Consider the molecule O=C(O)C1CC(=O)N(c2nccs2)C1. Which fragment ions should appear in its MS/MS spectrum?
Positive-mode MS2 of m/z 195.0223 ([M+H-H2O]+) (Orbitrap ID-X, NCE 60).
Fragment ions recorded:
45.0334 (51, C2H5O+), 58.9949 (39), 67.0175 (53, C4H3O+), 101.0164 (34, C3H5N2S+), 113.0166 (92, C4H5N2S+), 126.9959 (100, C4H3N2OS+)
